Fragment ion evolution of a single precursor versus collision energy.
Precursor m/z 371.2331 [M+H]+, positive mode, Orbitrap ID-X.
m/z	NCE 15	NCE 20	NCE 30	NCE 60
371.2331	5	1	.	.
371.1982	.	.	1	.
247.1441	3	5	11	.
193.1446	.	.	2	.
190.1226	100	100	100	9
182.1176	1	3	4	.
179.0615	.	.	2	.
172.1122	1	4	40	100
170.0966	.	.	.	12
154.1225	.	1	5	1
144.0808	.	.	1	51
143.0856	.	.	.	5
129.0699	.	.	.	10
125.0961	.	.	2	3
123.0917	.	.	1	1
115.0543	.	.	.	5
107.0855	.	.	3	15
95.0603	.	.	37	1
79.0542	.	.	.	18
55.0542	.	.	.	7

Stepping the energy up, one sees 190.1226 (C12H16NO+) lose its lead to 172.1122 (C12H14N+).
Fragments: 247.1441 C14H19N2O2+; 190.1226 C12H16NO+; 172.1122 C12H14N+; 170.0966 C12H12N+; 144.0808 C10H10N+; 129.0699 C10H9+; 107.0855 C8H11+; 95.0603 C5H7N2+
Formula: C22H30N2O3
Smiles: O=C(CCC1CCCC1)NCC(=O)N1CCCC2(C1)OCc1ccccc12
